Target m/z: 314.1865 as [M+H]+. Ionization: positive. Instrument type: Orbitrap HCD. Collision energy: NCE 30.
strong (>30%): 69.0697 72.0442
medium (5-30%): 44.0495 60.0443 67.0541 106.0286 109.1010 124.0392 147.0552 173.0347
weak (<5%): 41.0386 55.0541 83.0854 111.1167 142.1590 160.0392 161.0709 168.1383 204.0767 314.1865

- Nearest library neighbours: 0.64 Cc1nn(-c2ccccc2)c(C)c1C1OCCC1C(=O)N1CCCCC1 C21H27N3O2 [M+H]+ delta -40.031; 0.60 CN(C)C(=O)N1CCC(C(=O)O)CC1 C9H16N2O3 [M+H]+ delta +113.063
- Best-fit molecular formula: C18H23N3O2
- Best-matching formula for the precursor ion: C18H24N3O2+
- Annotate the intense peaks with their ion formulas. 72.0442 C3H6NO+; 69.0697 C5H9+; 44.0495 C2H6N+
- Connectivity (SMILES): CN(CCC1CCCCC1)C(=O)c1cc(-c2cccnc2)on1
